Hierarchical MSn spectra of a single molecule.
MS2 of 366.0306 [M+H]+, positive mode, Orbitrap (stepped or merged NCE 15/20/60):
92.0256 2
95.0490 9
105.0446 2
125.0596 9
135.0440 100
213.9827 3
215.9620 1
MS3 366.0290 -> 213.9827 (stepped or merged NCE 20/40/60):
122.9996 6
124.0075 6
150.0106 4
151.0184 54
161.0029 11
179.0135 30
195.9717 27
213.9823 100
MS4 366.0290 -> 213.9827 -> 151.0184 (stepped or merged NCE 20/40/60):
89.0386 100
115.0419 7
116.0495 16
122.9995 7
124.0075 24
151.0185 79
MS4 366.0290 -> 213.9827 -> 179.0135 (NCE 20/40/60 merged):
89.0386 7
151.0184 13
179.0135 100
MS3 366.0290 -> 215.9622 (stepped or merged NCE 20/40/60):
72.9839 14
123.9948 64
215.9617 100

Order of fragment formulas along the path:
C17H14Cl2NO4+ -(C8H8O3)-> C9H6Cl2NO+ -(CClO)-> C8H6ClN+
C17H14Cl2NO4+ -(C8H8O3)-> C9H6Cl2NO+ -(Cl)-> C9H6ClNO+
C17H14Cl2NO4+ -(C9H10O2)-> C8H4Cl2NO2+
{"formula": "C17H13Cl2NO4", "smiles": "COc1ccc(C(=O)CC2(O)C(=O)Nc3c(Cl)ccc(Cl)c32)cc1", "name": "YK-4-279"}
